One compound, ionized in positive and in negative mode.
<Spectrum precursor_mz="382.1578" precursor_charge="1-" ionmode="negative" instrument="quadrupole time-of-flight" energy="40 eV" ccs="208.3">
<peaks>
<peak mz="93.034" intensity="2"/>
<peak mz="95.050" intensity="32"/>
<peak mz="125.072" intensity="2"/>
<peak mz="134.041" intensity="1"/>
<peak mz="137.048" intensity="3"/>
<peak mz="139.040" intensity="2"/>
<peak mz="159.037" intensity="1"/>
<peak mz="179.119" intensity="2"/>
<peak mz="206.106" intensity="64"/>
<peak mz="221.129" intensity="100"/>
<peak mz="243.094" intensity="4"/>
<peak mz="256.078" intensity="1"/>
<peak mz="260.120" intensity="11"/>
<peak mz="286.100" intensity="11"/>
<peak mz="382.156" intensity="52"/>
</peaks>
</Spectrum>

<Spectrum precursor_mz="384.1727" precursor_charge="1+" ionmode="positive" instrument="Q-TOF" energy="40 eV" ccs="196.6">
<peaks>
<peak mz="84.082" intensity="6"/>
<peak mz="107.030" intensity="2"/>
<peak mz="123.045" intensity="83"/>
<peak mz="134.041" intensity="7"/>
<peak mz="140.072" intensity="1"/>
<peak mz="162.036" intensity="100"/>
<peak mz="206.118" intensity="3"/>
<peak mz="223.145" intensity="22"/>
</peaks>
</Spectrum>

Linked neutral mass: 383.1651 from 382.1578 as [M-H]-; 383.1654 from 384.1727 as [M+H]+
Q: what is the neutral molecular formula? C21H22FN3O3
Assign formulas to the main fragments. from the [M+H]+ precursor, 162.036 C9H5FNO+; 134.041 C8H5FN+; 84.082 C5H10N+
Inferred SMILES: Cc1cc(C(=O)NC2CCN(C(=O)c3c[nH]c4cc(F)ccc34)CC2)c(C)o1
